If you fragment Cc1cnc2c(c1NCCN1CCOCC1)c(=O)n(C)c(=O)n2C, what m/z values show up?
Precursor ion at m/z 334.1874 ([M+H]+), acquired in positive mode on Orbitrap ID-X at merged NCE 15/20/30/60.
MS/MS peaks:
42.0337; 6 [C2H4N+] | 70.0647; 23 [C4H8N+] | 84.0804; 9 [C5H10N+] | 86.0960; 3 [C5H12N+] | 114.0909; 100 [C6H12NO+] | 229.1082; 3 [C12H13N4O+] | 334.1874; 66 [C16H24N5O3+]
